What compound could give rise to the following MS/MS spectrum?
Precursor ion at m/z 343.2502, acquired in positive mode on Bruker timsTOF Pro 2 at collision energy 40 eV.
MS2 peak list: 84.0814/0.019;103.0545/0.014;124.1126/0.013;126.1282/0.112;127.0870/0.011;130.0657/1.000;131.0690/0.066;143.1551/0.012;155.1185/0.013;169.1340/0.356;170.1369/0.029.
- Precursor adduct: [M+H]+
- Composition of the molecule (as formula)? C20H30N4O
- Compound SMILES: CCCN1CCC(NC(=O)N(CC)Cc2ccc3[nH]ccc3c2)CC1
- What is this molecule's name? 3-ethyl-3-[(1H-indol-5-yl)methyl]-1-(1-propylpiperidin-4-yl)urea
